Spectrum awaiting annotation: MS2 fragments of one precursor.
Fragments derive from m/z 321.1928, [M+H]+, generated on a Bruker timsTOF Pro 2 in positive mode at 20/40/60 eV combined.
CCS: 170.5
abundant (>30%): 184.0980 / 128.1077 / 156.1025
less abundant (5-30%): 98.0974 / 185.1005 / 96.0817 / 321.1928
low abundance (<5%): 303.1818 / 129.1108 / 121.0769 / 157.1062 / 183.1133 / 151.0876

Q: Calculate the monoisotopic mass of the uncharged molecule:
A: 320.1848
Q: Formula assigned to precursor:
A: C16H25N4O3+
Q: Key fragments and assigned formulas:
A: 184.0980 C9H14NO3+; 156.1025 C8H14NO2+; 128.1077 C7H14NO+
Q: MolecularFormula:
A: C16H24N4O3
Q: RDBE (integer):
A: 7
Q: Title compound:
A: 2-(3-methoxy-2-oxoazepan-1-yl)-N-[2-(3-methylpyrazin-2-yl)ethyl]acetamide
Q: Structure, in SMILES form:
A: COC1CCCCN(CC(=O)NCCc2nccnc2C)C1=O
